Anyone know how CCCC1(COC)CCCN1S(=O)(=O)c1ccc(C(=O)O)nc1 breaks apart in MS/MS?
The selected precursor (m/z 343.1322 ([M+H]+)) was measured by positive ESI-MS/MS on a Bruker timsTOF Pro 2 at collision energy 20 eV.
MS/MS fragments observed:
Strong (>30%): 156.139 [C9H18NO+], 343.133 [C15H23N2O5S+]
Medium (5-30%): 188.001 [C6H6NO4S+], 215.013, 252.093, 297.127 [C14H21N2O3S+], 311.106 [C14H19N2O4S+], 325.123 [C15H21N2O4S+]
Weak (<5%): 109.101 [C8H13+], 113.096 [C7H13O+], 157.043 [C6H9N2OS+]
Ion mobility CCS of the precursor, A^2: 178.1
